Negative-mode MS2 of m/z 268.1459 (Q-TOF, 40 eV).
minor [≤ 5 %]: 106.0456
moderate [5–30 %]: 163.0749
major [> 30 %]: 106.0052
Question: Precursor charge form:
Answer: [M-H]-
Question: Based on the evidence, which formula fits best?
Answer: C16H19N3O
Question: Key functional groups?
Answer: nitrile, benzene ring
Question: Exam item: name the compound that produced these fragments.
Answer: 5-{[(4-methylphenyl)methyl]amino}-2-(2-methylpropyl)-1,3-oxazole-4-carbonitrile
Question: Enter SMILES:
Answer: Cc1ccc(CNc2oc(CC(C)C)nc2C#N)cc1
